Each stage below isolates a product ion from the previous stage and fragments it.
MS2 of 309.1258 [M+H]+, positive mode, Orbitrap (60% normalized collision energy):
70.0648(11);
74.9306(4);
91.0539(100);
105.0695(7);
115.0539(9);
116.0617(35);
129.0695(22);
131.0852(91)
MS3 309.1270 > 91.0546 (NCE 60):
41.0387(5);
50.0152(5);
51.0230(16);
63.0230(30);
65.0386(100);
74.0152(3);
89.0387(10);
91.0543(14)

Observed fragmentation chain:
C15H21N2O3S+ -(C8H14N2O3S)-> C7H7+
1. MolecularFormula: C15H20N2O3S
2. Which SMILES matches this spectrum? Cc1cccc(C2(C(=O)N3CCC(S(N)(=O)=O)C3)CC2)c1
